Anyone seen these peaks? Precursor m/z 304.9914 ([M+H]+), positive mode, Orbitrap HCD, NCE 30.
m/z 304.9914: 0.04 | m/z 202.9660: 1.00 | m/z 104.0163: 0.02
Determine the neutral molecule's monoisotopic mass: 303.9840
Formula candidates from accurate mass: C11H10Cl2N2O2S (+0.4 ppm), C12H7F3O2S2 (+0.6 ppm), C10H4N6O2S2 (+1.3 ppm), C7H8ClF3N4S2 (+3.4 ppm); 35 CHNOPSFCl formulas within 5 ppm
What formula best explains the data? C11H10Cl2N2O2S
Any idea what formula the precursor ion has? C11H11Cl2N2O2S+
Which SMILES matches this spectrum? COc1c(Cl)cc(C(=O)NC2=NCCS2)cc1Cl
